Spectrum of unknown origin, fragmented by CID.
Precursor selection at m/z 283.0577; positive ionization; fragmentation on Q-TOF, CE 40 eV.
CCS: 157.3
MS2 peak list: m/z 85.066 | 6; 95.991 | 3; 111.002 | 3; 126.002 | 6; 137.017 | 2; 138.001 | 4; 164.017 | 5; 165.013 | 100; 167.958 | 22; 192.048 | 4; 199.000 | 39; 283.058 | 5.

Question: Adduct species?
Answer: [M+H]+
Question: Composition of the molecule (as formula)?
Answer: C12H14N2O2S2
Question: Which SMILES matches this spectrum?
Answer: Cn1c(SCC2CCCO2)nc2ccsc2c1=O
